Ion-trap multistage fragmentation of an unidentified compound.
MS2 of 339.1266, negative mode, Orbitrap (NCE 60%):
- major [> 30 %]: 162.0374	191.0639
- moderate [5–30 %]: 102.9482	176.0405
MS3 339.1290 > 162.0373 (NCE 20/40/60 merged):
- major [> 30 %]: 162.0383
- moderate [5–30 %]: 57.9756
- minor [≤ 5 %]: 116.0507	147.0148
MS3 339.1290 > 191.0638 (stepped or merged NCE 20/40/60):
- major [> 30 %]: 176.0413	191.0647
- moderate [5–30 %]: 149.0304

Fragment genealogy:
C18H19N4OS- -(C9H11N3O)-> C9H8NS-
C18H19N4OS- -(C8H8N2O)-> C10H11N2S-
Adduct	[M-H]-
Formula	C18H20N4OS
Smiles	Cc1ccc(C)c2sc(N(C)CC(=O)NCc3cccnc3)nc12
